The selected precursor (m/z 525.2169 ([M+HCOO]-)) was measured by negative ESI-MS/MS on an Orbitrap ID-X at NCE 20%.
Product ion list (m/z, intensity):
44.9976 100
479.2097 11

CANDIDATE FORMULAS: C18H36N6O5S2 (-0.3 ppm), C26H32N4O3S (-1.7 ppm), C27H38Cl2O3 (-2.3 ppm), C16H37ClN4O10 (-2.3 ppm), C19H38F2O9S (-3.7 ppm); 113 CHNOPSFCl formulas within 5 ppm
FORMULA: C26H32N4O3S
GROUPS: amide, methoxy, benzene ring, piperidine, thiophene, pyrimidine
SMILES: COc1cc(CNC(=O)C2CCN(c3nc(C4CCC4)nc4csc(C)c34)CC2)cc(OC)c1
NAME: 1-{2-CYCLOBUTYL-5-METHYLTHIENO[3,4-D]PYRIMIDIN-4-YL}-N-[(3,5-DIMETHOXYPHENYL)METHYL]PIPERIDINE-4-CARBOXAMIDE
